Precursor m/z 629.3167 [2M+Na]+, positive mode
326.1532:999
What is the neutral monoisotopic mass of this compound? 303.1635. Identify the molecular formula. C18H22FNO2. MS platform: Bruker timsTOF Pro 2. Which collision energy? 40 eV. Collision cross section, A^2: 252.0.
